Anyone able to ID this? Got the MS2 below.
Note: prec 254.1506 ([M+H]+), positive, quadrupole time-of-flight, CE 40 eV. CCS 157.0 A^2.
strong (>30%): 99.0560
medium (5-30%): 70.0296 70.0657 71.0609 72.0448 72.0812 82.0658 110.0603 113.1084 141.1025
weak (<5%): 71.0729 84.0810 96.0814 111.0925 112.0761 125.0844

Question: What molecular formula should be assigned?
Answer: C12H19N3O3
Question: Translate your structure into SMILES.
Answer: CCCc1nn(C2CCN(C(C)C)C2=O)c(=O)o1
